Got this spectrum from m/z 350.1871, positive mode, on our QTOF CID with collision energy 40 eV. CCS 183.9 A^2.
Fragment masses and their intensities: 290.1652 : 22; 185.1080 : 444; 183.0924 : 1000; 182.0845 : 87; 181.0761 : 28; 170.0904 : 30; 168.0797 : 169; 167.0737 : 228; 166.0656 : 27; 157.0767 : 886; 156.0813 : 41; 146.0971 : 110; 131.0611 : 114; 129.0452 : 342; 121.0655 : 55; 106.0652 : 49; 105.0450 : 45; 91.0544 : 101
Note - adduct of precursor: [M+H]+. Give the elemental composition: C21H23N3O2. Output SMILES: COC(C(=O)NC1CCN(c2ccccc2C#N)CC1)c1ccccc1.
